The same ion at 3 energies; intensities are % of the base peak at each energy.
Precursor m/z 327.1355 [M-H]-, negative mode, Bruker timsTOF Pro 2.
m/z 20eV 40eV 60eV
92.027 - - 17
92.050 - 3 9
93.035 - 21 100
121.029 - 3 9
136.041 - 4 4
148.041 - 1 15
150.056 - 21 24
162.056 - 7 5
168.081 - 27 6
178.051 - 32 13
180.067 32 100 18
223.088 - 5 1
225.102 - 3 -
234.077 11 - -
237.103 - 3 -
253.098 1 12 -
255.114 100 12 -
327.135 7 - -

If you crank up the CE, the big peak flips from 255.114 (C15H15N2O2-) to 93.035 (C6H5O-).
Annotate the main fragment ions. 255.114 C15H15N2O2-; 253.098 C15H13N2O2-; 234.077 C12H12NO4-; 180.067 C9H10NO3-; 178.051 C9H8NO3-; 150.056 C8H8NO2-; 148.041 C8H6NO2-; 93.035 C6H5O-
What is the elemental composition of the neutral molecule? C18H20N2O4
SMILES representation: C(=O)(NCCO)c1cccc(OC(C)C(=O)Nc2ccccc2)c1
